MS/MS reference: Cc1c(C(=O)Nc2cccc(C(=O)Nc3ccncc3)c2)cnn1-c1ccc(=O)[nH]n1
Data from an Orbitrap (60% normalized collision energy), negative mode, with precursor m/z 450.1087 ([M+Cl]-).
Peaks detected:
110.0355(100)
133.0513(28) = C6H5N4-
173.0349(27)
175.0620(52) = C8H7N4O-
